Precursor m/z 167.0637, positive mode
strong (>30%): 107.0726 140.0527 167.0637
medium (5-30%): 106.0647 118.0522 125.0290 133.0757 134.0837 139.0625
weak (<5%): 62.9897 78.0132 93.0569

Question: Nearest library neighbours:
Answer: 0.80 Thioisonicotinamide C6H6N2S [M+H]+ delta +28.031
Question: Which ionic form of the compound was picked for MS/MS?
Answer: [M+H]+
Question: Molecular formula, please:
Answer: C8H10N2S
Question: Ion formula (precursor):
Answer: C8H11N2S+
Question: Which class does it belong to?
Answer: Organoheterocyclic compounds > Pyridines and derivatives
Question: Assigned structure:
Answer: CCc1cc(C(=N)S)ccn1
Question: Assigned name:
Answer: ethionamide
Question: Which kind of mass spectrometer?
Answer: Orbitrap ID-X
Question: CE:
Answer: NCE 20/30/45/60 merged
